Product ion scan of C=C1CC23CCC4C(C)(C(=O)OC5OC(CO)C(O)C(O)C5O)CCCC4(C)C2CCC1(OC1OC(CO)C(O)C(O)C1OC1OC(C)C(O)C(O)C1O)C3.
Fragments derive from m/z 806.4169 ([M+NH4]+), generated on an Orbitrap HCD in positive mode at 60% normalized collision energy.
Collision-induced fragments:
**S [above 30% of base peak]** 71.0487 [C4H7O+] / 85.0279 [C4H5O2+]
**M [5-30%]** 57.0332 [C3H5O+] / 83.0487 [C5H7O+]
